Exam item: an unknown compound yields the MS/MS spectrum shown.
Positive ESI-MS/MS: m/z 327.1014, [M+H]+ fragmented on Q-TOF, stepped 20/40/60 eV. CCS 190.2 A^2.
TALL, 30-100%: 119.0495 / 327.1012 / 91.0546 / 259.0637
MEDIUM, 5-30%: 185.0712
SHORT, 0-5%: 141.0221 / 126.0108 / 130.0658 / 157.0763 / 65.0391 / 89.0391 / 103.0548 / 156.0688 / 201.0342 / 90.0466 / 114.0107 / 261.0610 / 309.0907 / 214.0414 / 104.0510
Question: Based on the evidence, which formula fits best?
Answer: C17H15ClN4O
Question: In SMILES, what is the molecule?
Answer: O=C(NCc1ccc(Cl)cn1)c1cccc(Cn2ccnc2)c1
